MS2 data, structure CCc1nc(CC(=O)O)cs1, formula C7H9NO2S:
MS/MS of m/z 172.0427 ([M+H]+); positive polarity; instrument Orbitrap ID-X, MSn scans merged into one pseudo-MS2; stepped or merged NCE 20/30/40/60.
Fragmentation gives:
44.979:23 56.049:3 70.995:70 126.037:100[C6H8NS+] 144.048:13[C6H10NOS+] 172.043:21[C7H10NO2S+]
